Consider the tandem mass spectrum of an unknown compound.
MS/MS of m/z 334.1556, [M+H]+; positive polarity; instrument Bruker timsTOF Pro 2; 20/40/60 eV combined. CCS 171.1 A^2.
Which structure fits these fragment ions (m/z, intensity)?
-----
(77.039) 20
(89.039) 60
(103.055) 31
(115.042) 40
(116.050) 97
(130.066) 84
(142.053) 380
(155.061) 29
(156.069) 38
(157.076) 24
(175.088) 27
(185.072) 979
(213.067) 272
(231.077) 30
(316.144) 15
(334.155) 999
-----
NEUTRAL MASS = 333.1477
PRECURSOR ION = C20H20N3O2+
FRAGMENTS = 213.067 C12H9N2O2+; 185.072 C11H9N2O+; 142.053 C9H6N2+
DIAGNOSTIC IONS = 77.039 = phenyl
FORMULA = C20H19N3O2
RDBE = 13
GROUPS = amide; benzene ring
SMILES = Cc1ccc(N(C)C(=O)c2nn(-c3ccccc3)c(C)cc2=O)cc1
